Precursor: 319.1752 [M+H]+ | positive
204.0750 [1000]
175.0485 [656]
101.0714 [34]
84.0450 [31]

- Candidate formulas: C10H23N8O2P (-0.7 ppm), C9H19FN10O2 (+0.9 ppm), C14H21F3N4O (+3.7 ppm), C17H20F2N4 (+7.3 ppm), C13H25F3O5 (+7.9 ppm); 27 CHNOPSFCl formulas within 10 ppm
- Which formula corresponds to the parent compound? C14H21F3N4O
- Key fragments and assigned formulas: 204.0750 C8H9F3N3+, 175.0485 C7H6F3N2+, 101.0714 C4H9N2O+, 84.0450 C4H6NO+
- What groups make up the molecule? amide; tertiary amine; pyrazole; trifluoromethyl
- What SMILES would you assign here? CC(C)(C)NC(=O)CCN1CCc2[nH]nc(C(F)(F)F)c2C1
- Which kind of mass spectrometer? Bruker timsTOF Pro 2
- Collision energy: 40 eV
